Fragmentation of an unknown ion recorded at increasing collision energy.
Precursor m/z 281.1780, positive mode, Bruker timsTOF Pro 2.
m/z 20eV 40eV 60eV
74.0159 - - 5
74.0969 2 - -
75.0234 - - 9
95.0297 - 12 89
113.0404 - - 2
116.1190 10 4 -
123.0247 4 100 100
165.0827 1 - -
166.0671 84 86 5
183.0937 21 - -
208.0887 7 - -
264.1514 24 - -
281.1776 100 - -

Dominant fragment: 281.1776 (C14H22FN4O+) at low energy, 123.0247 (C7H4FO+) at high energy.
Which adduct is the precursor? [M+H]+. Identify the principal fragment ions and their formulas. 264.1514 C14H19FN3O+, 166.0671 C9H9FNO+, 123.0247 C7H4FO+, 116.1190 C5H14N3+, 95.0297 C6H4F+. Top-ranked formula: C14H21FN4O. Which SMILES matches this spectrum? CC(C)CNC(N)=NCCNC(=O)c1ccc(F)cc1.
